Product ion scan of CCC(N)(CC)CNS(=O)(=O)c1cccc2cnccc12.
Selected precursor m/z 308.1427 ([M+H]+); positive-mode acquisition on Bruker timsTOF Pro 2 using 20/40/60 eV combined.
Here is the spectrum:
**>30%** 128.0501,291.1166,221.0385,209.0386
**5-30%** 192.0120,101.0390,156.0568,308.1433
CCS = 173.8
